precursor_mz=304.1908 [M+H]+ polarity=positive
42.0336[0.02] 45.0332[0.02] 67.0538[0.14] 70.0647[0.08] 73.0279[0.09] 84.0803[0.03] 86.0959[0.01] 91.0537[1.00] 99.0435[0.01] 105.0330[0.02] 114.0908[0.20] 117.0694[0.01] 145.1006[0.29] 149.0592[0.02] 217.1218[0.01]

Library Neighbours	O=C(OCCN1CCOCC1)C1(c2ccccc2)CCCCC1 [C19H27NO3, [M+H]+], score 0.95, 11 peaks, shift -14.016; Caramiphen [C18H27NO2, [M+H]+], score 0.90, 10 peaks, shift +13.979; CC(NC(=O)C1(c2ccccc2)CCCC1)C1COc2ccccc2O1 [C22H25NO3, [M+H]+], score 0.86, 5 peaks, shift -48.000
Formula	C18H25NO3
Smiles	O=C(OCCN1CCOCC1)C1(c2ccccc2)CCCC1
Name	2-(4-morpholinyl)ethyl 1-phenylcyclopentanecarboxylate
Instrument	Orbitrap ID-X
Collision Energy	NCE 60
